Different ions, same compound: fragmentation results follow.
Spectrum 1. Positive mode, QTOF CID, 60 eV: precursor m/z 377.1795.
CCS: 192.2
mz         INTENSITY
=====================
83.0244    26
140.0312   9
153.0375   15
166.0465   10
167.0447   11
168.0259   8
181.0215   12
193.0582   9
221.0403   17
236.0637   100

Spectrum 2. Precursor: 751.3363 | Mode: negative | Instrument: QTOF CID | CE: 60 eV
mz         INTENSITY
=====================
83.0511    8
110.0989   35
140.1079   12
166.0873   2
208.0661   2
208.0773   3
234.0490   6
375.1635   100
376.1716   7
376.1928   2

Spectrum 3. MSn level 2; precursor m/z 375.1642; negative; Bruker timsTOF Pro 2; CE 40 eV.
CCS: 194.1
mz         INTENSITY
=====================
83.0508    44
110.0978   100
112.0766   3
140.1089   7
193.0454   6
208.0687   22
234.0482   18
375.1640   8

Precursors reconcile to 376.1722 from 377.1795 as [M+H]+, 376.1718 from 751.3363 as [2M-H]-, 376.1715 from 375.1642 as [M-H]-.
Formula: C19H22F2N4O2
Fragments: from the [M+H]+ precursor, 236.0637 C11H8F2N3O+, 193.0582 C10H7F2N2+, 83.0244 C3H3N2O+
Smiles: Cn1nc(-c2ccc(F)cc2F)cc1NC(=O)N1CCOCC2(CCC2)C1
